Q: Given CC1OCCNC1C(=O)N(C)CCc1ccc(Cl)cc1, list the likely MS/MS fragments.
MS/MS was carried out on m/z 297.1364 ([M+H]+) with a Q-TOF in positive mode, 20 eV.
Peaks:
strong (>30%): 100.076 [C5H10NO+] 170.073 [C9H13ClN+] 297.137 [C15H22ClN2O2+]
medium (5-30%): 139.032 [C8H8Cl+]
weak (<5%): 82.066 [C5H8N+]
